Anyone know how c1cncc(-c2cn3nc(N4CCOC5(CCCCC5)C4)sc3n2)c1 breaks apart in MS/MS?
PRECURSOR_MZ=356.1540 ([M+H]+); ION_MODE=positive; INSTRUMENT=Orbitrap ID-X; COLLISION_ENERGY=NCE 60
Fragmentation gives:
major (above 30% of base peak): [118.053	176.028	230.050 [C10H8N5S+]]
moderate (5-30%): [105.045	145.064	149.017	203.039 [C9H7N4S+]	356.154 [C18H22N5OS+]]
minor (below 5%): [104.050	119.060	177.036	262.076 [C11H12N5OS+]]
